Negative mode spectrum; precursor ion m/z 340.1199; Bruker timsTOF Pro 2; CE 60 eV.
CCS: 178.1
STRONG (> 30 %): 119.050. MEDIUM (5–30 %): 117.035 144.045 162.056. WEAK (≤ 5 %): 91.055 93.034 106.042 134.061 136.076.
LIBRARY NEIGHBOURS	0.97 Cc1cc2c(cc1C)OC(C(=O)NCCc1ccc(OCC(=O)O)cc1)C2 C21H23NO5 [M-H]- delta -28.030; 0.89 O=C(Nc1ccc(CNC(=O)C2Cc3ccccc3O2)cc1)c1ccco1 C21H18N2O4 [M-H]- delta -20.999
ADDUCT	[M-H]-
CANDIDATE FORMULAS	C19H19NO5 (+2.5 ppm), C14H20ClF4N3 (-3.0 ppm), C11H23N3O7S (+4.4 ppm), C12H21F6NOS (+7.0 ppm), C17H18F3NO3 (+9.7 ppm); 57 CHNOPSFCl formulas within 10 ppm
FORMULA	C19H19NO5
SMILES	O=C(O)COc1ccc(CCNC(=O)C2Cc3ccccc3O2)cc1
